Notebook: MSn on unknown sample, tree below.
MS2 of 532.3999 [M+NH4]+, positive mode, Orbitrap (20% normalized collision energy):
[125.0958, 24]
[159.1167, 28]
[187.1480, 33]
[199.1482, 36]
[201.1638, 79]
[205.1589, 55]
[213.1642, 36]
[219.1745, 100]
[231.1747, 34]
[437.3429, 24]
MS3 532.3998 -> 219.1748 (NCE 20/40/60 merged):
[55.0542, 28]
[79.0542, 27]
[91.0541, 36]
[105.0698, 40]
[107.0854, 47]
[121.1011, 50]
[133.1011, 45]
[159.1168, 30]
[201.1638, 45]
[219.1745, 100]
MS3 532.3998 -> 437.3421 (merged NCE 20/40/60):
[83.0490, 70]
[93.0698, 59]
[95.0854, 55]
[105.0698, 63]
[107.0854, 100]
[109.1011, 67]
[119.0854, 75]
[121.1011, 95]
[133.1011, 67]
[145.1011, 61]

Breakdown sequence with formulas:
C32H54NO5+ -(C17H31NO4)-> C15H23O+
C32H54NO5+ -(C2H9NO3)-> C30H45O2+
{"formula": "C32H50O5", "name": "Alisol B 23-acetate", "smiles": "CC(=O)OC(CC(C)C1=C2CC(O)C3C4(C)CCC(=O)C(C)(C)C4CCC3(C)C2(C)CC1)C1OC1(C)C", "main_family": "Alismataceae"}
